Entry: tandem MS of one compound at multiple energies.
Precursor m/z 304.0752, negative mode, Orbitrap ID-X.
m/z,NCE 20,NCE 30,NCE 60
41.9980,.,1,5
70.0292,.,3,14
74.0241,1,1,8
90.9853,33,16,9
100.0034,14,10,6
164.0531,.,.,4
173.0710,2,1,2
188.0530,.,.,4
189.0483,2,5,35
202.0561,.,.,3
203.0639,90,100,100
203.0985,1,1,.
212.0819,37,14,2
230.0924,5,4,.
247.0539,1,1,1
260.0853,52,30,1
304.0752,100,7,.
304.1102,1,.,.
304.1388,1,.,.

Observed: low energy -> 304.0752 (C14H14N3O3S-) base peak; high energy -> 203.0639 (C11H11N2S-) base peak.
{"adduct": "[M-H]-", "formula": "C14H15N3O3S", "smiles": "Nc1c(C(=O)NCC(=O)O)sc2nc3c(cc12)CCCC3"}
